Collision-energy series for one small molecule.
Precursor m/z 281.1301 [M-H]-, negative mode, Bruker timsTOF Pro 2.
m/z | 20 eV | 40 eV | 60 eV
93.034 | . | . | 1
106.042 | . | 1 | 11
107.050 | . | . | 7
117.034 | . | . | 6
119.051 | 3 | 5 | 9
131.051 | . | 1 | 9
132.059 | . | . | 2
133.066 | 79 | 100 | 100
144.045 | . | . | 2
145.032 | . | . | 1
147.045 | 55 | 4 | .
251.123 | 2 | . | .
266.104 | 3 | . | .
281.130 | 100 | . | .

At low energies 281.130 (C17H17N2O2-) dominates the spectrum; 133.066 (C9H9O-) does so at high energies.
Q: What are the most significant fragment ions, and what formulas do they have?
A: 147.045 C9H7O2-; 133.066 C9H9O-; 106.042 C7H6O-
Q: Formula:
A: C17H18N2O2
Q: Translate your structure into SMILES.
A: CC(NC(=O)C1COc2ccccc2C1)c1ccncc1
Q: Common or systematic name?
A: N-[1-(pyridin-4-yl)ethyl]-3,4-dihydro-2H-1-benzopyran-3-carboxamide
